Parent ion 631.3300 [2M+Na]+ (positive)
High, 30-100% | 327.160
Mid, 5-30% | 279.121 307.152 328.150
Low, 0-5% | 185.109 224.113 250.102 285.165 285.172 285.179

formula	C16H21FN4O
rdbe	8
smiles	N#Cc1ccccc1N1CCCC(NC(=O)NCCCF)C1
instrument	Bruker timsTOF Pro 2
collision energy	60 eV
ccs	252.9
